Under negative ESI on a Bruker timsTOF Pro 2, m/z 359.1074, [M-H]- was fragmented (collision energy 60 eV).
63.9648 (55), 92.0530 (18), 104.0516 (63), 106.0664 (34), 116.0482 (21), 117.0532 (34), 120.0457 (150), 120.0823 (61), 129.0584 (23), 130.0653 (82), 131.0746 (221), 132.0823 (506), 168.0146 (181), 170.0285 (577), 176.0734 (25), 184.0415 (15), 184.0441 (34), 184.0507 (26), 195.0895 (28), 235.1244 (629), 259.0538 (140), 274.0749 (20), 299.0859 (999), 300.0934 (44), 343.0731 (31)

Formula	C18H20N2O4S
Fragments	299.0859 C16H15N2O2S-, 259.0538 C13H11N2O2S-, 170.0285 C7H8NO2S-, 132.0823 C9H10N-, 131.0746 C9H9N-
Groups	carboxylic acid, aniline nitrogen, sulfonamide, benzene ring
Smiles	CN(C)c1ccc(S(=O)(=O)Nc2ccc(C3CC3C(=O)O)cc2)cc1
